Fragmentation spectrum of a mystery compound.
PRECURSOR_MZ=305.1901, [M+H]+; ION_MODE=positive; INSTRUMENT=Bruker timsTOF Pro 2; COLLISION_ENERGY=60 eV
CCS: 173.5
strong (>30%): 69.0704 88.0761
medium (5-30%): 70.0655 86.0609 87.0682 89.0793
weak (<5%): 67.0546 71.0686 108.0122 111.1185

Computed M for [M+H]+: 305.1901 - 1.0073 = 304.1828
14 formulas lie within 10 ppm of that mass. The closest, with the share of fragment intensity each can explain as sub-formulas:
C14H26ClFN4 -0.6 ppm, 93%
C12H22F2N6O +1.7 ppm, 97%
C14H28N2O3S +2.5 ppm, 97%
C15H21FN6 +5.4 ppm, 94%
C14H25FN2O4 +9.8 ppm, 96%
Although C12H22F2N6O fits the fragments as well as C14H28N2O3S does, the formula is C14H28N2O3S (+2.5 ppm, RDBE 2).
Identify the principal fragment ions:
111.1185 C8H15+, loss of C6H14N2O3S
88.0761 C4H10NO+, loss of C10H19NO2S
87.0682 C4H9NO+, loss of C10H20NO2S
86.0609 C4H8NO+, loss of C10H21NO2S
70.0655 C4H8N+, loss of C10H21NO3S
69.0704 C5H9+, loss of C9H20N2O3S
67.0546 C5H7+, loss of C9H22N2O3S
Substructure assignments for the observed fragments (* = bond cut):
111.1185 *C1CCCC(C)C1C
88.0761 *N1CCOCC1
87.0682 *N1CCOCC1
86.0609 *N1CCOCC1
Match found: C14H28N2O3S / CC1CCCC(NCCS(=O)(=O)N2CCOCC2)C1C
